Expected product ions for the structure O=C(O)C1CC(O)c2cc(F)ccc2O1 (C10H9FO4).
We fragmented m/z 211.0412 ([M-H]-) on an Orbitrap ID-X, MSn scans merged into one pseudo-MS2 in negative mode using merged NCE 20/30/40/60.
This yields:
strong (>30%): 111.025 [C6H4FO-]
medium (5-30%): 41.003 [C2HO-] 49.008 [C4H-] 63.024 [C5H3-] 91.019 [C6H3O-] 139.020 [C7H4FO2-] 149.040 [C9H6FO-] 167.051 [C9H8FO2-] 211.041 [C10H8FO4-]
weak (<5%): 73.029 [C3H5O2-]
